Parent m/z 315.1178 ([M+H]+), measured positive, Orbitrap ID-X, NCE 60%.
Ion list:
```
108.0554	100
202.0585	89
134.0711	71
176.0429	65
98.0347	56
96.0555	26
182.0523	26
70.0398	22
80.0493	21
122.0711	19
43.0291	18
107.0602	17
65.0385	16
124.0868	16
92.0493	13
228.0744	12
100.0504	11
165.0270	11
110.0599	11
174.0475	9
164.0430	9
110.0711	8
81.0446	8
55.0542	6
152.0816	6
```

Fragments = 202.0585 C8H7F3N3+, 182.0523 C8H6F2N3+, 176.0429 C6H5F3N3+, 134.0711 C7H8N3+, 108.0554 C5H6N3+, 98.0347 C3H4N3O+, 96.0555 C4H6N3+, 70.0398 C2H4N3+
Formula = C12H13F3N6O
Groups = aniline nitrogen; pyrimidine; trifluoromethyl
Smiles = n1cn[nH]c1C1CCC(CNc2nccc(C(F)(F)F)n2)O1
Name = N-{[(2R,5S)-5-(1H-1,2,4-triazol-5-yl)oxolan-2-yl]methyl}-4-(trifluoromethyl)pyrimidin-2-amine
